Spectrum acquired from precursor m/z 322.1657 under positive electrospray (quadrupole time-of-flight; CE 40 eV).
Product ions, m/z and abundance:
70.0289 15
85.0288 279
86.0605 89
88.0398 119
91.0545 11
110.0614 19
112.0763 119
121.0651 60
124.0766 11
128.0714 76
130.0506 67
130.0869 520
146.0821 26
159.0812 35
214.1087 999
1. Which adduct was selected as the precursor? [M+H]+
2. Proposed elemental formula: C17H23NO5
3. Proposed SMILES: Cc1ccccc1OCCCC(=O)N1CCOC(CC(=O)O)C1
